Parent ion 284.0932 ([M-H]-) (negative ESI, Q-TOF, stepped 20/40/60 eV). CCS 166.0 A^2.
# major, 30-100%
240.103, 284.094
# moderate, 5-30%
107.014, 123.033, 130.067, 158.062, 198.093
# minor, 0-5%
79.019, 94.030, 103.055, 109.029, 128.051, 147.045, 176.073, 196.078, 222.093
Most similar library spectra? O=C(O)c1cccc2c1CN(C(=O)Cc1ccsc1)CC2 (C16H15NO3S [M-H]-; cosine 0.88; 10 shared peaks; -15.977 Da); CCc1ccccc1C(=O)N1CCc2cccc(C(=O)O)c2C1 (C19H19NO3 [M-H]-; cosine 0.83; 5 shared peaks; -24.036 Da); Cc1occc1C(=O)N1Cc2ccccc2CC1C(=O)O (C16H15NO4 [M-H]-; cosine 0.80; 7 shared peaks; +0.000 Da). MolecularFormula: C16H15NO4. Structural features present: carboxylic acid; amide; benzene ring; furan. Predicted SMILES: O=C(O)c1cccc2c1CN(C(=O)Cc1ccoc1)CC2.
